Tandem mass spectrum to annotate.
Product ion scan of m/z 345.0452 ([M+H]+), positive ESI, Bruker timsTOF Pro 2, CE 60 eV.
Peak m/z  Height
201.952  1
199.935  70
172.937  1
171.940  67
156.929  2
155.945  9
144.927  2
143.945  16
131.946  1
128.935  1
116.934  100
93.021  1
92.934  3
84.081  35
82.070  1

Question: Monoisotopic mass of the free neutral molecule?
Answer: 344.0372
Question: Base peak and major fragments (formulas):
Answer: 199.935 C6H3BrNO2+; 171.940 C5H3BrNO+; 155.945 C5H3BrN+; 143.945 C4H3BrN+; 84.081 C5H10N+
Question: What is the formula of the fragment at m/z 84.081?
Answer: C5H10N+
Question: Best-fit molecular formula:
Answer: C13H17BrN2O4
Question: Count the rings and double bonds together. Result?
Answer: 6
Question: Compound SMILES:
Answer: O=C(c1c[nH]c(=O)c(Br)c1)N1CCCC(OCCO)C1
